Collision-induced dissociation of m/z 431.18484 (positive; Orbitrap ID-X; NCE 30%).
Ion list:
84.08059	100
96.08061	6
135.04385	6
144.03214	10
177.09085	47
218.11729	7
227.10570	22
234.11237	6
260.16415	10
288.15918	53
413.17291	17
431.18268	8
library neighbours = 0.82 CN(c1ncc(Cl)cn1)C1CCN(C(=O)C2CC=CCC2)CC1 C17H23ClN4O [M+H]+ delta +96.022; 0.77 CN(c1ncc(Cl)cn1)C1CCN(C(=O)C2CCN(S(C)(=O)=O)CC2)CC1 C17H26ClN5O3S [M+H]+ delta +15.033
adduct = [M+H]+
neutral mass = 430.1772
formula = C22H27ClN4O3
diagnostic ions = 84.08059 = tetrahydropyridinium (piperidine type)
smiles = CN(c1ncc(Cl)cn1)C1CCN(C(=O)COc2cccc3c2OC(C)(C)C3)CC1
